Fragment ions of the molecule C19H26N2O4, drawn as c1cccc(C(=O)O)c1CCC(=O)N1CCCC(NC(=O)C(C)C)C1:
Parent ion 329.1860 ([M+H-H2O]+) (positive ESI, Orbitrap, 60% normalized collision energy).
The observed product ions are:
**Abundant [> 30 %]** 84.0804,154.1222
**Less abundant [5–30 %]** 43.0541,56.0492,91.0538,103.0538,131.0488
**Low abundance [≤ 5 %]** 41.0384
